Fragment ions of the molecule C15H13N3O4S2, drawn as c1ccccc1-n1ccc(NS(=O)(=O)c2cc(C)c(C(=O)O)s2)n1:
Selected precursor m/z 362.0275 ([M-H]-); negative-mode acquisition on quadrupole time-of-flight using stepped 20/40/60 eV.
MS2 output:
70.9967:9
77.9663:2 <NO2S->
97.0126:12 <C5H5S->
141.0462:4 <C9H5N2->
143.0615:8 <C9H7N2->
158.0724:14 <C9H8N3->
160.9738:5 <C5H5O2S2->
175.9849:100 <C5H6NO2S2->
177.0353:2
200.9800:3
254.0768:10
318.0384:57 <C14H12N3O2S2->
362.0283:25 <C15H12N3O4S2->
Ion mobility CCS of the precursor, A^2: 182.6
